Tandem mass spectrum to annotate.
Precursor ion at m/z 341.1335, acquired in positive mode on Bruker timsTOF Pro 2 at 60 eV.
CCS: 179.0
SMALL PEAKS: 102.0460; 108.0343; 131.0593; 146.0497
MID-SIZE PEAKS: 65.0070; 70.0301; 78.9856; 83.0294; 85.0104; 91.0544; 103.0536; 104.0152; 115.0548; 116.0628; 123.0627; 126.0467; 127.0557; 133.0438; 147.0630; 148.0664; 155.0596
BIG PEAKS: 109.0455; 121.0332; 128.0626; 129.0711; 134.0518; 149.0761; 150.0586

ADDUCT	[M+H]+
NEUTRAL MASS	340.1257
PRECURSOR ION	C16H22FN2O3S+
FRAGMENTS	150.0586 C5H12NO2S+, 149.0761 C10H10F+, 134.0518 C9H7F+, 133.0438 C4H9N2OS+, 128.0626 C10H8+, 121.0332 C4H9O2S+, 109.0455 C7H6F+, 65.0070 CH5OS+
DIAGNOSTIC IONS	109.0455 = fluorobenzyl
FORMULA	C16H21FN2O3S
RDBE	7
GROUPS	urea, benzene ring, aryl fluoride
SMILES	C1CC1c1ccc(CNC(=O)N2CCCS(=O)(=O)CC2)c(F)c1
NAME	N-[(4-cyclopropyl-2-fluorophenyl)methyl]-1,1-dioxo-1lambda6,4-thiazepane-4-carboxamide
